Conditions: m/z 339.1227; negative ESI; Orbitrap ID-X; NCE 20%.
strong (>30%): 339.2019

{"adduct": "[M+Cl]-", "neutral_mass": "304.1535", "formula": "C15H20N4O3"}
